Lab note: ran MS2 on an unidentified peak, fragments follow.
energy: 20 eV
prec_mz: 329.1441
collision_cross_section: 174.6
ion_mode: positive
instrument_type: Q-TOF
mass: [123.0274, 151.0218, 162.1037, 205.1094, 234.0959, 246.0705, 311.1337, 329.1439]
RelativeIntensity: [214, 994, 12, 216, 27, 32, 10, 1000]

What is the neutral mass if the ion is [M+H]+? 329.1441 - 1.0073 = 328.1368 Da.
Elemental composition C17H20N4OS (+3.2 ppm, RDBE 10), picked from 48 formulas within 10 ppm.
Product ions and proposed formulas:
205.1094 C10H13N4O+, loss of C7H8S
151.0218 C8H7OS+, loss of C9H14N4
123.0274 C7H7S+, loss of C10H14N4O
Fragment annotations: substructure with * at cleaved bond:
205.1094 *C(=O)N1CCC(Nc2cccnn2)CC1
151.0218 *C(=O)c1sccc1C1CC1
123.0274 *c1sccc1C1CC1
The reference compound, O=C(c1sccc1C1CC1)N1CCC(Nc2cccnn2)CC1, has the formula C17H20N4OS.
